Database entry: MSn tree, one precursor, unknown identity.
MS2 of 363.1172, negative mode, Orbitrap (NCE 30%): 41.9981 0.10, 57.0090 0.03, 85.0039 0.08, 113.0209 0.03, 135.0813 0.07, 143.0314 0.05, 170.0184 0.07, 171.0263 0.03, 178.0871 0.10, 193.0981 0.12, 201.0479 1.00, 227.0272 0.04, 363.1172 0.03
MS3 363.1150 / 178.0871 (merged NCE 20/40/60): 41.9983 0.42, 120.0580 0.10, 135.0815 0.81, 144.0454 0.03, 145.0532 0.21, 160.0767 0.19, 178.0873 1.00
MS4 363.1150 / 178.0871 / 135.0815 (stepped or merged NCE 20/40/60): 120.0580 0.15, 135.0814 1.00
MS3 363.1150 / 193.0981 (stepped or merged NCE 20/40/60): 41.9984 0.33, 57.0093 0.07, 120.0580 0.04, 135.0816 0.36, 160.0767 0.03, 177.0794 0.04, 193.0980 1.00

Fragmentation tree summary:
C18H17F2N2O4-, minus C8H5F2NO2 gives C10H12NO2-, minus CHNO gives C9H11O-
C18H17F2N2O4-, minus C8H4F2O2 gives C10H13N2O2-
Name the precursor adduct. [M-H]-
Suggest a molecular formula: C18H18F2N2O4
Canonical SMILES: CCc1c(C(=O)NNC(=O)C(O)c2cc(F)cc(F)c2)ccc(O)c1C
